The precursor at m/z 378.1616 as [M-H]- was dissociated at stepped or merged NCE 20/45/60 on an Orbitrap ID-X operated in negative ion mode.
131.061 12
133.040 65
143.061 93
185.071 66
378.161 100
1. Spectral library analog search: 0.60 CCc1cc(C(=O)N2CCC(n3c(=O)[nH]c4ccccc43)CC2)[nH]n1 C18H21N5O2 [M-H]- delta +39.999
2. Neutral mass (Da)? 379.1696
3. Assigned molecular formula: C22H22FN3O2
4. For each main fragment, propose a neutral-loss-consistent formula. 185.071 C11H9N2O-; 143.061 C9H7N2-; 133.040 C7H5N2O-; 131.061 C8H7N2-
5. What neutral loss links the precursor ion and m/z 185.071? C11H12FNO
6. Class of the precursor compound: Organooxygen compounds / Carbonyl compounds
7. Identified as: droperidol
8. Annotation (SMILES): O=C(CCCN1CC=C(n2c(=O)[nH]c3ccccc32)CC1)c1ccc(F)cc1
